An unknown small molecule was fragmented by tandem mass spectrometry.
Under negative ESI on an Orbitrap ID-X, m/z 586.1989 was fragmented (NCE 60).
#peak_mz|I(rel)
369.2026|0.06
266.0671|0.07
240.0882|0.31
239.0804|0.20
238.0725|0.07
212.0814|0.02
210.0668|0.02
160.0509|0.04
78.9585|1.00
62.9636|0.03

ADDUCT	[M-H]-
FRAGMENTS	78.9585 O3P-, 62.9636 O2P-
DIAGNOSTIC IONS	78.9585 = metaphosphate
FORMULA	C26H31FN7O6P
RDBE	15
GROUPS	amide, tertiary amine, phosphate, benzene ring, pyrazole, pyrimidine, aryl fluoride
SMILES	CCN(CCCOc1ccc2c(Nc3cc(CC(=O)Nc4cccc(F)c4)[nH]n3)ncnc2c1)CCOP(=O)(O)O
NAME	Barasertib
